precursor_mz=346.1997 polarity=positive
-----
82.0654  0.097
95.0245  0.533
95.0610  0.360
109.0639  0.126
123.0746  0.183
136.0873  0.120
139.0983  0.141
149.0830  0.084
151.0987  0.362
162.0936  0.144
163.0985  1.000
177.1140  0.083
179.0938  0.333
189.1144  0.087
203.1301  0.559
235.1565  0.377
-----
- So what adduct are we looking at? [M+H]+
- Exact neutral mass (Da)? 345.1913
- Possible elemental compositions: C21H28FNS (-0.7 ppm), C18H26F3NO2 (+2.5 ppm), C16H23N7O2 (+3.2 ppm), C16H31N3OS2 (+4.5 ppm); 33 CHNOPSFCl formulas within 10 ppm
- Top-ranked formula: C16H23N7O2
- Looking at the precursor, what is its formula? C16H24N7O2+
- Which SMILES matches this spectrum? COC1CC(CNC(=O)c2cn[nH]c2)N(c2cc(N(C)C)ncn2)C1
- Instrument: Bruker timsTOF Pro 2
- Collision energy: 60 eV
- Collision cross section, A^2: 186.2
